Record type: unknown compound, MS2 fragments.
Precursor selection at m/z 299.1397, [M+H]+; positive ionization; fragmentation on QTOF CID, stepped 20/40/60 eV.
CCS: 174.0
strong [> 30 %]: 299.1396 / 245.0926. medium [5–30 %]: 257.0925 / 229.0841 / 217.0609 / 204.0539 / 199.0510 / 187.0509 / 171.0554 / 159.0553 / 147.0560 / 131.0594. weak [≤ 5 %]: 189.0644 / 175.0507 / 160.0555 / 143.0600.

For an [M+H]+ ion, the uncharged species has mass 299.1397 - 1.0073 = 298.1324 Da.
Exam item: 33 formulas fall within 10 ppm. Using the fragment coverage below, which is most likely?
C10H18N8OS 0.0 ppm, 92%
C8H20FN6O3P +1.9 ppm, 90%
C17H18N2O3 +2.3 ppm, 98%
C9H22N4O5S +4.5 ppm, 90%
C13H22F3O2P +4.9 ppm, 89%
Assigned: C17H18N2O3; ppm error +2.3; rings + double bonds 10.
Main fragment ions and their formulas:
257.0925 C14H13N2O3+, loss of C3H6
245.0926 C13H13N2O3+, loss of C4H6
204.0539 C10H8N2O3+, loss of C7H11
187.0509 C10H7N2O2+, loss of C7H12O
171.0554 C10H7N2O+, loss of C7H12O2
159.0553 C9H7N2O+, loss of C8H12O2
147.0560 C8H7N2O+, loss of C9H12O2
What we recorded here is 2-(cyclopropylmethyl)-6-(3,4-dihydro-2H-1,5-benzodioxepin-7-yl)-2,3-dihydropyridazin-3-one, with formula C17H18N2O3 and SMILES O=c1ccc(-c2ccc3c(c2)OCCCO3)nn1CC1CC1.
